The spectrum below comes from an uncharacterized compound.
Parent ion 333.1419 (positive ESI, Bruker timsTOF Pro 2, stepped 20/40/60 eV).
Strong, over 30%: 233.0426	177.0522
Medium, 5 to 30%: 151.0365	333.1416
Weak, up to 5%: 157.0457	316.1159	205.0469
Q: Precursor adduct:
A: [M+H]+
Q: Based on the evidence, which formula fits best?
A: C18H18F2N2O2
Q: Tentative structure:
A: NC1CCN(C(=O)c2ccc(Oc3ccc(F)cc3F)cc2)CC1
Q: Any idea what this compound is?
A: 1-[4-(2,4-difluorophenoxy)benzoyl]piperidin-4-amine
